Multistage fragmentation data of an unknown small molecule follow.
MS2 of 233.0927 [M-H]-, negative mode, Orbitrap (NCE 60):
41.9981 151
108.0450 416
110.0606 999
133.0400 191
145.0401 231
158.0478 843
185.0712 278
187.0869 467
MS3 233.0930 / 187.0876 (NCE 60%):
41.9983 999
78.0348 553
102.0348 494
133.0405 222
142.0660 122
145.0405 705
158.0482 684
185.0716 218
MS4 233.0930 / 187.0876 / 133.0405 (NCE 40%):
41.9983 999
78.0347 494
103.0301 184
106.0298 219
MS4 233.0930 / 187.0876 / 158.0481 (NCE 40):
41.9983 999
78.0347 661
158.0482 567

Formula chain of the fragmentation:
C12H13N2O3-, minus CH2O2 gives C11H11N2O-, minus C4H6 gives C7H5N2O-
C12H13N2O3-, minus CH2O2 gives C11H11N2O-, minus C2H5 gives C9H6N2O-
Molecular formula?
C12H14N2O3
Putative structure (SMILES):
c1ncccc1C(=O)N1CCCCC1C(=O)O
